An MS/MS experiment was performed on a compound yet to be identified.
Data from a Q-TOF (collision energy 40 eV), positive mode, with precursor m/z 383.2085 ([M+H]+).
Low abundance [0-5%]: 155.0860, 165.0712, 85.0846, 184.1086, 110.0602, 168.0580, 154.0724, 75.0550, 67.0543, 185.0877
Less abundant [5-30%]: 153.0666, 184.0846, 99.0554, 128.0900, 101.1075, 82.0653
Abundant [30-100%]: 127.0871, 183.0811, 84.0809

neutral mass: 382.2005
precursor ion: C21H27N4O3+
fragments: 183.0811 C13H11O+; 127.0871 C6H11N2O+; 84.0809 C5H10N+
diagnostic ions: 84.0809 = tetrahydropyridinium (piperidine type)
formula: C21H26N4O3
rdbe: 11
groups: urea; benzene ring; piperidine
smiles: CNC(=O)NC1CCN(C(=O)NCc2cccc(Oc3ccccc3)c2)CC1
